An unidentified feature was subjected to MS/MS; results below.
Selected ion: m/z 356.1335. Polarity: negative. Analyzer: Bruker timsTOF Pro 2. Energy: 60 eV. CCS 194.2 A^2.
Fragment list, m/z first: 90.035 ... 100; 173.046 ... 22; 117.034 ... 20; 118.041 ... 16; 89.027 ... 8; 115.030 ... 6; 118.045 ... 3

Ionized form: [M-H]-. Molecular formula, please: C18H17F2N5O. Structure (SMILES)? O=C(NCC1CCN(c2ccc(F)c(F)c2)C1)c1ccc2[nH]nnc2c1.
